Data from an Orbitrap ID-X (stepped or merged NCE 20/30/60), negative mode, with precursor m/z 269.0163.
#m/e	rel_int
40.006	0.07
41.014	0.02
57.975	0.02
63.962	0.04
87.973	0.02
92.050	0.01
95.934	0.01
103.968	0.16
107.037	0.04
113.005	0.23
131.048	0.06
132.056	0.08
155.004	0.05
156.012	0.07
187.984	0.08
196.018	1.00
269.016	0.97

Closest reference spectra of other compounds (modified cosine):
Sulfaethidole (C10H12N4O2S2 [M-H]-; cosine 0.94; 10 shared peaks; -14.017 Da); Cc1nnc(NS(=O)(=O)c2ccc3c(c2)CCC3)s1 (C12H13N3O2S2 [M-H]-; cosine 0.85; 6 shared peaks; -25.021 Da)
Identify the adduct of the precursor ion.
[M-H]-
Formula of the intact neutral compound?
C9H10N4O2S2
Assigned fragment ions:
156.012 C6H6NO2S-, 63.962 O2S-
Seeing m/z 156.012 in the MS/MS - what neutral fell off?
C3H3N3S
double_bond_equivalents:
7
Any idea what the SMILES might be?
n1nc(C)sc1NS(=O)(=O)c1ccc(N)cc1
Identity:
sulfamethizole
